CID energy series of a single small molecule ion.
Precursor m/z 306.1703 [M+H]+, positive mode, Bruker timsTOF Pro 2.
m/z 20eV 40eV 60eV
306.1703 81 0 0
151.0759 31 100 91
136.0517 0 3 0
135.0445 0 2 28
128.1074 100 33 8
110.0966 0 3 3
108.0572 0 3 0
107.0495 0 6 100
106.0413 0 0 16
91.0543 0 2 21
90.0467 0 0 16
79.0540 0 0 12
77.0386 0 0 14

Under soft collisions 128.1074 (C7H14NO+) leads; under hard collisions 107.0495 (C7H7O+) leads.
Q: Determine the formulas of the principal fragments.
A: 151.0759 C9H11O2+, 135.0445 C8H7O2+, 128.1074 C7H14NO+, 107.0495 C7H7O+, 106.0413 C7H6O+, 91.0543 C7H7+, 90.0467 C7H6+, 79.0540 C6H7+
Q: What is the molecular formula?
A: C17H23NO4
Q: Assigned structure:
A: C1CCC2OCCN(C(=O)Cc3ccc(OC)c(OC)c3)C12
